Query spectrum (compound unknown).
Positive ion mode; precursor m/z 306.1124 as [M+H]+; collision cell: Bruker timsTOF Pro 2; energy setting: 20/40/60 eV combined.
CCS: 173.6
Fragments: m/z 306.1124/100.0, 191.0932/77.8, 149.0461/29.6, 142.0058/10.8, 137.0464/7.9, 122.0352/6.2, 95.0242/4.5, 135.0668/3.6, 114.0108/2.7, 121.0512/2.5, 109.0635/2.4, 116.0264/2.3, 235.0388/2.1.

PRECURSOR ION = C14H17ClN5O+
FORMULA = C14H16ClN5O
NAME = 4-chloro-1-methyl-N-[4-(pyrrolidin-1-yl)pyrimidin-5-yl]-1H-pyrrole-2-carboxamide
SMILES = Cn1cc(Cl)cc1C(=O)Nc1cncnc1N1CCCC1
